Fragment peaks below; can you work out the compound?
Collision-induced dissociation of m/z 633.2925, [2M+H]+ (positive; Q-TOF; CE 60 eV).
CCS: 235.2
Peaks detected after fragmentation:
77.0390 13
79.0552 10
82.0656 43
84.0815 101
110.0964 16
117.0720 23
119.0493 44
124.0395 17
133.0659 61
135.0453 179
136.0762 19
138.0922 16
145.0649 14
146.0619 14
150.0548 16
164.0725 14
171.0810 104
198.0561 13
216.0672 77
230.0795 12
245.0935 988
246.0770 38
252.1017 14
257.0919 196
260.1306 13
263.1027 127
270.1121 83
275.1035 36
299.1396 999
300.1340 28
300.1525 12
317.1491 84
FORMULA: C17H20N2O4
SMILES: O=C(O)c1cccc(CNC(=O)C2CC(=O)N(CC3CC3)C2)c1
NAME: 3-({[1-(cyclopropylmethyl)-5-oxopyrrolidin-3-yl]formamido}methyl)benzoic acid
